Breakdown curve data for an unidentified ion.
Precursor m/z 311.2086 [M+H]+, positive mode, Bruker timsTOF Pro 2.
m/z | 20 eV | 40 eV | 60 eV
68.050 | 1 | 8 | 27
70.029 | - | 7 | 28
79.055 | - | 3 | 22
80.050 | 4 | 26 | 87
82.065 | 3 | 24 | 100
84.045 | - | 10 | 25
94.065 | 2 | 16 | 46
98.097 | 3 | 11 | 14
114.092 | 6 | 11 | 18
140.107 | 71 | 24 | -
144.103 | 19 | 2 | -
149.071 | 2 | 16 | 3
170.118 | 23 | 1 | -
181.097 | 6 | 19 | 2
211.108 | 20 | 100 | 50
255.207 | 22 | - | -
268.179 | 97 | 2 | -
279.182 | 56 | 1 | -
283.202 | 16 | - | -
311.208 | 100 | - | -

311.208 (C15H27N4O3+) is most intense at low collision energy but is overtaken by 82.065 (C5H8N+) at high collision energy.
- Main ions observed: 279.182 C14H23N4O2+, 149.071 C8H9N2O+, 144.103 C7H14NO2+, 114.092 C6H12NO+, 98.097 C6H12N+, 94.065 C6H8N+, 84.045 C4H6NO+, 82.065 C5H8N+
- Candidate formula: C15H26N4O3
- What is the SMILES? COCC1CC(OC)CN1C(=O)c1cn(CCC(C)C)nn1
